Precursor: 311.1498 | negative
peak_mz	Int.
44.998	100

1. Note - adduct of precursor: [M+HCOO]-
2. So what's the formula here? C15H22O4
3. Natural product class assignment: Terpenoids > Sesquiterpenoids
4. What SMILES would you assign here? C1(C)(C)CC2C(O)C3=C(CC(C)(O)C2C1)C(=O)OC3
5. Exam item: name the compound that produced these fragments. 5,9-dihydroxy-5,7,7-trimethyl-4,5a,6,8,8a,9-hexahydro-1H-azuleno[5,6-c]furan-3-one
6. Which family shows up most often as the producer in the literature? Russulaceae
7. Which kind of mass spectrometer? Orbitrap ID-X
8. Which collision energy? NCE 60
